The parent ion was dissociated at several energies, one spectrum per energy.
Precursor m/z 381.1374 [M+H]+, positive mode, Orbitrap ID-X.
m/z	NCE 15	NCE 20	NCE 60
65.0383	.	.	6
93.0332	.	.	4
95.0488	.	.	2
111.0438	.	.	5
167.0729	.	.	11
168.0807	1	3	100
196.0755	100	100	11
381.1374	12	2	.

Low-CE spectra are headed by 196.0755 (C13H10NO+); high-CE spectra are headed by 168.0807 (C12H10N+).
fragments	196.0755 C13H10NO+; 168.0807 C12H10N+; 167.0729 C12H9N+
formula	C20H20N4O2S
smiles	O=C(Oc1nsnc1N1CCCCC1)N(c1ccccc1)c1ccccc1
name	4-(piperidin-1-yl)-1,2,5-thiadiazol-3-yl diphenylcarbamate
